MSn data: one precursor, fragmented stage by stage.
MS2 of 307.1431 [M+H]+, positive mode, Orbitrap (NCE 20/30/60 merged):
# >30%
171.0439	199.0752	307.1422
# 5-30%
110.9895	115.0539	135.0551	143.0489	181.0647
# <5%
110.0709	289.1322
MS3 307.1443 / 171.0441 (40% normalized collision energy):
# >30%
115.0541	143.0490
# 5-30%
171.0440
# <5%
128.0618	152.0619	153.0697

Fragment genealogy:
C19H19N2O2+, minus C8H12N2 gives C11H7O2+
Formula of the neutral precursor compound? C19H18N2O2
Molecular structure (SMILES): CCOc1ccc2ccccc2c1C(=O)Nc1cc(C)ccn1
